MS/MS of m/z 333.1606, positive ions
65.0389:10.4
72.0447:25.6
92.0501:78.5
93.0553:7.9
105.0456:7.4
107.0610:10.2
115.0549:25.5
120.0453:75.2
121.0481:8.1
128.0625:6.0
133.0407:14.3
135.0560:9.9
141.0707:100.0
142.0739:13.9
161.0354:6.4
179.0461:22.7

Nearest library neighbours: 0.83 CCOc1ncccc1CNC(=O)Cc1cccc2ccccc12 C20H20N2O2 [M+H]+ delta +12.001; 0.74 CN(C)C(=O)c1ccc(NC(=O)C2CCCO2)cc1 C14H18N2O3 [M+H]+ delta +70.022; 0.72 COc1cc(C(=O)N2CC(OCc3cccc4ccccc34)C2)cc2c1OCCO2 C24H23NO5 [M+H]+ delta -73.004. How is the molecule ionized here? [M+H]+. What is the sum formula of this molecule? C21H20N2O2. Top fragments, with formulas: 141.0707 C11H9+; 120.0453 C7H6NO+; 92.0501 C6H6N+. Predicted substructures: amide, benzene ring. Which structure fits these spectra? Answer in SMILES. CN(C)C(=O)c1ccc(NC(=O)Cc2cccc3ccccc23)cc1. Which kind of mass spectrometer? Bruker timsTOF Pro 2. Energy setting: 60 eV. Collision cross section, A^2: 188.9.
